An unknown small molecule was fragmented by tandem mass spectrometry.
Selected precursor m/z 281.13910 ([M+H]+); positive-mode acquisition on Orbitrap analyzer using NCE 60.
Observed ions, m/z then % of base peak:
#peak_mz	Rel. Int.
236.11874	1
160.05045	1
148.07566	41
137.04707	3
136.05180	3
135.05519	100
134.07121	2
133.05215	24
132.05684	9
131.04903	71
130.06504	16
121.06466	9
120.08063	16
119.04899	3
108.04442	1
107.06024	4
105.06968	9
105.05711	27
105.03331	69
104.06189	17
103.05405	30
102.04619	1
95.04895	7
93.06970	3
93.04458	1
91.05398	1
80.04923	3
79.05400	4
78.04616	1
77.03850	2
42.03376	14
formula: C16H16N4O
smiles: CC(N)c1ccc(C(=O)Nc2ccnc3[nH]ccc23)cc1
